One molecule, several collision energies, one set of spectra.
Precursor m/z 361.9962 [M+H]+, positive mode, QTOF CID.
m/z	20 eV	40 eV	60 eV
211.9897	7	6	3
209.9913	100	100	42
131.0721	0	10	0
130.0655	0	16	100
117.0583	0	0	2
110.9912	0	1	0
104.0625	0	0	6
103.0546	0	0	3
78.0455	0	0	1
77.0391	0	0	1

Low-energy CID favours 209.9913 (C9H9BrN+), whereas high-energy CID favours 130.0655 (C9H8N+).
1. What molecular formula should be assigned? C15H12BrN3OS
2. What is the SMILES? Brc1ccc2c(c1)N(Cc1nnc(-c3cccs3)o1)CC2
